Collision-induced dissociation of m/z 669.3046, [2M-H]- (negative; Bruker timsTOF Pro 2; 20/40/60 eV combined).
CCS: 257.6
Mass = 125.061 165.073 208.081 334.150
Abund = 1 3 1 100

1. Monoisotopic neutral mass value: 335.1555
2. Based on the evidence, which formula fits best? C18H25NO3S
3. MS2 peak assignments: 165.073 C10H13S-
4. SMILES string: O=C(NC1CCC(C(=O)O)CC1)c1csc(C2CCCCC2)c1
